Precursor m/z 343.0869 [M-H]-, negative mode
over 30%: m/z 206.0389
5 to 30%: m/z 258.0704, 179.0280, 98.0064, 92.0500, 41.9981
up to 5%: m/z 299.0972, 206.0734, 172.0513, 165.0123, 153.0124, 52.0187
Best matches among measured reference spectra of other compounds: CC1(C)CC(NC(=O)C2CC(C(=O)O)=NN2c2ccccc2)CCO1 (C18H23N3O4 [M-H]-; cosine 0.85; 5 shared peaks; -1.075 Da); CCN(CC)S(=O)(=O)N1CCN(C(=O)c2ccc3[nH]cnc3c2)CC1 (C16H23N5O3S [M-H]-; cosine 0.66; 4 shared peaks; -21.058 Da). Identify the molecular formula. C16H16N4O3S. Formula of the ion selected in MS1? C16H15N4O3S-. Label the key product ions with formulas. 258.0704 C13H12N3OS-, 206.0389 C9H8N3OS-, 98.0064 C4H4NS-. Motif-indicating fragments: 41.9981 = cyanate. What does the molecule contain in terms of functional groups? carboxylic acid, amide, aniline nitrogen, benzene ring, thiazole. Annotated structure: Cc1csc(CNC(=O)C2CC(C(=O)O)=NN2c2ccccc2)n1. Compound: 5-{[(4-methyl-1,3-thiazol-2-yl)methyl]carbamoyl}-1-phenyl-4,5-dihydro-1H-pyrazole-3-carboxylic acid. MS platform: Orbitrap ID-X. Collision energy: merged NCE 15/20/60.
